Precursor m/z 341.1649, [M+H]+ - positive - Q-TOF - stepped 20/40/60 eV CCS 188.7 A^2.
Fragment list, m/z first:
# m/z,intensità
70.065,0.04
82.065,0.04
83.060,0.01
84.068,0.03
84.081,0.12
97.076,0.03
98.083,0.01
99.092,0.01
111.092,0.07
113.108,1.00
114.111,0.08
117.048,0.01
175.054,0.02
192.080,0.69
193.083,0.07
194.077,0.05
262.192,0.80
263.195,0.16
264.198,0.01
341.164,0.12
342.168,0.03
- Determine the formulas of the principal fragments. 262.192 C15H24N3O+, 192.080 C6H14N3O2S+, 113.108 C6H13N2+, 111.092 C6H11N2+, 84.081 C5H10N+
- Name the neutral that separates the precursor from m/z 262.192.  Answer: HNO2S
- What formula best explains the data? C15H24N4O3S
- Contained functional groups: amide, tertiary amine, sulfonamide, benzene ring, piperazine
- Top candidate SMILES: Cc1ccc(NC(=O)C(C)N2CCN(S(N)(=O)=O)CC2)cc1C
